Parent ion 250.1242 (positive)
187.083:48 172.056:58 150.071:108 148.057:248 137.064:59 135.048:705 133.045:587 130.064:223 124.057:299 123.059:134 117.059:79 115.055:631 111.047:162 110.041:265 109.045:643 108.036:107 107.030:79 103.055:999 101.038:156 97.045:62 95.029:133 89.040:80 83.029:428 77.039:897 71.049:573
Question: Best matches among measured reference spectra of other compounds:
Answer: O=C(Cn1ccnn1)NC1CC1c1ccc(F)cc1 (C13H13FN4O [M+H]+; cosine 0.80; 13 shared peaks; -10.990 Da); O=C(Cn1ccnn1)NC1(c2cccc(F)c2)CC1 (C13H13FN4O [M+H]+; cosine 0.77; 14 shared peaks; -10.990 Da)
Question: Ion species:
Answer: [M+H]+
Question: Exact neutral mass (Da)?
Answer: 249.1165
Question: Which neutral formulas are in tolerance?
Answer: C7H16FN7S (-1.1 ppm), C14H16FNO2 (+1.7 ppm), C9H16F5NO (+6.9 ppm), C14H19NOS (-7.3 ppm); 9 CHNOPSFCl formulas within 10 ppm
Question: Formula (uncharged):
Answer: C14H16FNO2
Question: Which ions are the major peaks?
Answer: 135.048 C8H6FN+, 133.045 C9H6F+, 109.045 C7H6F+, 77.039 C6H5+, 71.049 C4H7O+
Question: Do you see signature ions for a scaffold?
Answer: 109.045 = fluorobenzyl; 77.039 = phenyl
Question: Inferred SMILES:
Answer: O=C(Nc1ccc(C2CC2)c(F)c1)C1CCCO1
Question: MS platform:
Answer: Bruker timsTOF Pro 2
Question: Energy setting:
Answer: 60 eV
Question: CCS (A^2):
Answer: 158.7
